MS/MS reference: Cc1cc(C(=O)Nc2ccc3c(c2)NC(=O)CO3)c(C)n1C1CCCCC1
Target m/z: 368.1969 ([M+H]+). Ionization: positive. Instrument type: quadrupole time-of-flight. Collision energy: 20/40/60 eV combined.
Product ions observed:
Major (over 30%): [96.081, 122.060, 178.160, 204.139, 368.198]
Moderate (5 to 30%): [81.057, 83.086, 94.065]
Minor (up to 5%): [80.050, 163.051]
CCS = 199.3
